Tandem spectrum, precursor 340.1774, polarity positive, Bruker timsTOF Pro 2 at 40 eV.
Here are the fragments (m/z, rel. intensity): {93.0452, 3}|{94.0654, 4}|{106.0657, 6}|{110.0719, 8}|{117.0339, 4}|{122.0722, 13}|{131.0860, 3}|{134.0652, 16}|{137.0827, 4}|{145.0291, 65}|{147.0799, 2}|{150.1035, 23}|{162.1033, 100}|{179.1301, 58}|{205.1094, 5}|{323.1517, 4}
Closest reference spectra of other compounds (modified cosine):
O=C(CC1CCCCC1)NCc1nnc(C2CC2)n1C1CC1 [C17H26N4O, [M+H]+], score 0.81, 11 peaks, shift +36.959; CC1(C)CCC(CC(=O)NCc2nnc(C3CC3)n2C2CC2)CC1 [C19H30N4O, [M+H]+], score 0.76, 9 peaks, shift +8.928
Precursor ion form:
[M+H]+
Which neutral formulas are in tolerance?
C18H21N5O2 (+1.8 ppm), C10H26ClN9S (-5.7 ppm), C15H31ClNO3P (-8.5 ppm), C16H20F3N5 (+9.0 ppm); 33 CHNOPSFCl formulas within 10 ppm
What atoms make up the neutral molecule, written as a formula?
C18H21N5O2
Fragment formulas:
179.1301 C9H15N4+; 162.1033 C9H12N3+; 150.1035 C8H12N3+; 145.0291 C9H5O2+; 122.0722 C6H8N3+
In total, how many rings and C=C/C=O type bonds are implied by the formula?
11
Suggested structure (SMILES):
NC(=O)c1ccc(CC(=O)NCc2nnc(C3CC3)n2C2CC2)cc1
